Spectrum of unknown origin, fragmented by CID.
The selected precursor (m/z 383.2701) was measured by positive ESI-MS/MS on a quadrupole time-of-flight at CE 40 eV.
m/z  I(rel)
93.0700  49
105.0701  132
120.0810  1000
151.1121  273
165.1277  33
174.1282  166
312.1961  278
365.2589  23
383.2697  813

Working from [M+H]+: M = 383.2701 - 1.0073 = 382.2628 Da.
10 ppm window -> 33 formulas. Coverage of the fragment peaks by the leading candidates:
C21H35FN2O3 -0.9 ppm, 85%
C24H34N2O2 +2.1 ppm, 100%
C17H31FN8O +6.1 ppm, 86%
Fragment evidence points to C24H34N2O2; deviation +2.1 ppm, 9 rings plus double bonds.
My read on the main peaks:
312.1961 C20H26NO2+, loss of pyrrolidine (C4H9N)
174.1282 C12H16N+, loss of C12H19NO2
151.1121 C10H15O+, loss of C14H20N2O
120.0810 C8H10N+, loss of C16H25NO2
105.0701 C8H9+, loss of C16H26N2O2
It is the C24H34N2O2 compound drawn as O=C(CC12CC3CC(CC(O)(C3)C1)C2)NCc1ccccc1CN1CCCC1.
